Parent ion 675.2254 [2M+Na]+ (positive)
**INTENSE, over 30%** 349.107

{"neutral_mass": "326.1179", "formula": "C17H15FN4O2", "instrument": "Bruker timsTOF Pro 2", "collision_energy": "20 eV", "ccs": "260.5"}
